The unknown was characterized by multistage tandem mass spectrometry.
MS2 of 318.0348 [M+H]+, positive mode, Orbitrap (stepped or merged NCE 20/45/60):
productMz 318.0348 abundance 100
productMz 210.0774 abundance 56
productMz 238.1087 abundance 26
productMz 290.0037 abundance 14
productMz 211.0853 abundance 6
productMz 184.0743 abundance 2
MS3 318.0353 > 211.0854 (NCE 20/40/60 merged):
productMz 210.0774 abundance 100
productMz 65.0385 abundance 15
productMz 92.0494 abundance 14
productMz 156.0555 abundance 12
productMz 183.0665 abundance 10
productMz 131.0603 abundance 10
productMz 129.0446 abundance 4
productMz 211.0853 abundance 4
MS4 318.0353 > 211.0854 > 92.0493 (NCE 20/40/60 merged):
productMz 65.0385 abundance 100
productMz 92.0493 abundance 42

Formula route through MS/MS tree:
C13H13BrN5+ -(C2H4Br)-> C11H9N5+ -(C5H3N4)-> C6H6N+
Question: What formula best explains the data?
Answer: C13H12BrN5
Question: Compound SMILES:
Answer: CCn1cnc2c(Nc3cccc(Br)c3)ncnc21
